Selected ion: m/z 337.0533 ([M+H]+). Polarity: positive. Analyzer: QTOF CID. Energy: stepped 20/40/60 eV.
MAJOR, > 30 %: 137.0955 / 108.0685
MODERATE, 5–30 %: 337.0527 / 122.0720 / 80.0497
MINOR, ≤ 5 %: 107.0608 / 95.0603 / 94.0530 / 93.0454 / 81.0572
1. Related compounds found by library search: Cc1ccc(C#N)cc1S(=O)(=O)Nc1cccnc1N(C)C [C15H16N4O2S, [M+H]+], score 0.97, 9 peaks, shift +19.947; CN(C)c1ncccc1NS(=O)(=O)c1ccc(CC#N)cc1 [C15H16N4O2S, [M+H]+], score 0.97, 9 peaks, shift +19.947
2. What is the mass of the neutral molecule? 336.0448
3. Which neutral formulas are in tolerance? C17H14F2OS2 (+1.8 ppm), C14H13ClN4O2S (+3.7 ppm), C18H15Cl2FO (-7.1 ppm); 119 CHNOPSFCl formulas within 10 ppm
4. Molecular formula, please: C14H13ClN4O2S
5. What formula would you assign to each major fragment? 122.0720 C6H8N3+, 108.0685 C6H8N2+, 80.0497 C5H6N+
6. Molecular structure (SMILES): CN(C)c1ncccc1NS(=O)(=O)c1ccc(C#N)cc1Cl
